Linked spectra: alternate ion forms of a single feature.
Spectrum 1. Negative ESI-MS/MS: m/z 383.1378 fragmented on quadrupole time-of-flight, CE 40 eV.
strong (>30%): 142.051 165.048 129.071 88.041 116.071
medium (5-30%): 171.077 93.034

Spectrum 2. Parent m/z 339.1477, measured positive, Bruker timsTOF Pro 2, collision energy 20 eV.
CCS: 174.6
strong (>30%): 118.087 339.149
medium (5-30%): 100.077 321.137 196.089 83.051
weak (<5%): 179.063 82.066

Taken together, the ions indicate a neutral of 338.1396 from 383.1378 as [M+HCOO]-; 338.1404 from 339.1477 as [M+H]+.
Which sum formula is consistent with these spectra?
C17H23ClN2O3
Interpreted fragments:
from the [M+H]+ precursor, 321.137 C17H22ClN2O2+, 196.089 C11H15ClN+, 118.087 C5H12NO2+, 100.077 C5H10NO+, 83.051 C5H7O+
Best-matching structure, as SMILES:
O=C(NCC1(O)CCOC1)NCC1(c2ccccc2Cl)CCC1
